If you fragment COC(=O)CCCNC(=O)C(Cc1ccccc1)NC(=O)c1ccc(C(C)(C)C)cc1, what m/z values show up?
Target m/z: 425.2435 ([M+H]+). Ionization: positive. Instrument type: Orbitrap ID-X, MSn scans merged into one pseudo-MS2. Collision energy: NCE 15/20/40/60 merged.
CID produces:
161.0961/1.00 <C11H13O+>
101.0595/0.23 <C5H9O2+>
59.0490/0.20 <C3H7O+>
105.0698/0.19 <C8H9+>
91.0541/0.19 <C7H7+>
118.0776/0.18 <C9H10+>
146.0726/0.14 <C10H10O+>
118.0858/0.14 <C5H12NO2+>
117.0698/0.13 <C9H9+>
103.0541/0.06 <C8H7+>
79.0541/0.06 <C6H7+>
280.1695/0.05 <C19H22NO+>
308.1643/0.05 <C20H22NO2+>
77.0385/0.05 <C6H5+>
57.0698/0.05 <C4H9+>
115.0542/0.03 <C9H7+>
